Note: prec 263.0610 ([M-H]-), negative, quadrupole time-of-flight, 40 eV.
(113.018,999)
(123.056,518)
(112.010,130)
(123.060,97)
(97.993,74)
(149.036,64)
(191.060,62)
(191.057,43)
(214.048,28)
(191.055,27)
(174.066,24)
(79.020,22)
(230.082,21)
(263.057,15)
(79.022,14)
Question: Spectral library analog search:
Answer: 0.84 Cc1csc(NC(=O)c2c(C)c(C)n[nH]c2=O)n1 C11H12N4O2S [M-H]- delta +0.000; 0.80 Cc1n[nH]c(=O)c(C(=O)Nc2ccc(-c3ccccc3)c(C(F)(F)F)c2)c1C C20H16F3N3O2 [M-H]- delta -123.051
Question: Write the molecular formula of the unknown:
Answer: C11H12N4O2S
Question: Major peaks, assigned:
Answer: 123.056 C6H7N2O-, 113.018 C4H5N2S-, 112.010 C4H4N2S-
Question: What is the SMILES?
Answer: Cc1cnc(NC(=O)c2c(C)c(C)n[nH]c2=O)s1
Question: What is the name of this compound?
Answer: 5,6-dimethyl-N-(5-methyl-1,3-thiazol-2-yl)-3-oxo-2,3-dihydropyridazine-4-carboxamide
